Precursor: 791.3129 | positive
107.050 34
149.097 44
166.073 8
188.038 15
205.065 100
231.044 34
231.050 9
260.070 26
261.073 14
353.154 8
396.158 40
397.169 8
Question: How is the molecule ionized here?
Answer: [2M+H]+
Question: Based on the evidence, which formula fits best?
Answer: C18H25N3O5S
Question: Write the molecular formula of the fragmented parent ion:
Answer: C36H51N6O10S2+
Question: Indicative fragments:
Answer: 107.050 = hydroxybenzyl
Question: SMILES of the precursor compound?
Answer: CC(C)Oc1ccc(CNC(=O)N2CC3(C2)C(C(N)=O)CCS3(=O)=O)cc1
Question: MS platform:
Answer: Bruker timsTOF Pro 2
Question: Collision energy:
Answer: 40 eV
Question: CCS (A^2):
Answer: 265.3
